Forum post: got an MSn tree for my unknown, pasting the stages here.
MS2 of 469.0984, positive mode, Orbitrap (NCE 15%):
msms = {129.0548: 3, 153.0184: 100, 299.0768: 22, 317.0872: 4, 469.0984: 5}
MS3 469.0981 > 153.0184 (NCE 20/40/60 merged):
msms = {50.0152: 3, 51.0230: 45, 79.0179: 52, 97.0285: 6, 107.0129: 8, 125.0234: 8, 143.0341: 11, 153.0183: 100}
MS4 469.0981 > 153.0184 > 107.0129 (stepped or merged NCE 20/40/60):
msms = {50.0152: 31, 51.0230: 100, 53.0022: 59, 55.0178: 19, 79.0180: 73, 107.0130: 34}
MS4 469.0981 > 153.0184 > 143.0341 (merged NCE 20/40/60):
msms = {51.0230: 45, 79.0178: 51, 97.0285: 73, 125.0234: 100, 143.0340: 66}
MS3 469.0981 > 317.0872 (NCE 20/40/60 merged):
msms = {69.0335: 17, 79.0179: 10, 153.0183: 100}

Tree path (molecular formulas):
C20H21O13+ -(C13H16O9)-> C7H5O4+ -(CH2O2)-> C6H3O2+
C20H21O13+ -(C7H4O4)-> C13H17O9+
{"adduct": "[M+H]+", "formula": "C20H20O13", "class": "Benzene and substituted derivatives / Benzoic acids and derivatives", "smiles": "O=C(OCC1OCC(OC(=O)c2cc(O)c(O)c(O)c2)C(O)C1O)c1cc(O)c(O)c(O)c1", "name": "Ginnalin a"}
